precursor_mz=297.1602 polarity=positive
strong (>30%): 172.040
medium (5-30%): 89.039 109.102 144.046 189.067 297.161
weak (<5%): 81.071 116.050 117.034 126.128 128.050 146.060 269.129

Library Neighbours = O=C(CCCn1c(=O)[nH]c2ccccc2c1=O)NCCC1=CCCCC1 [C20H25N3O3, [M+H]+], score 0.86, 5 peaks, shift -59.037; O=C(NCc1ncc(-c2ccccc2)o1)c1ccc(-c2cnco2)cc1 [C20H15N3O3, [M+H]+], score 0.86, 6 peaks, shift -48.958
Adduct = [M+H]+
Neutral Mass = 296.1525
Candidate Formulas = C10H22ClFN6O (+0.5 ppm), C18H20N2O2 (+1.5 ppm), C15H24ClF3 (+3.6 ppm), C11H25FN4S2 (+8.3 ppm); 25 CHNOPSFCl formulas within 10 ppm
Formula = C18H20N2O2
Fragments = 189.067 C10H9N2O2+, 172.040 C10H6NO2+, 144.046 C9H6NO+
Smiles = O=C(NCC1(C2CC2)CCC1)c1c[nH]c(=O)c2ccccc12
Instrument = Bruker timsTOF Pro 2
Collision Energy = stepped 20/40/60 eV
Ccs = 172.8
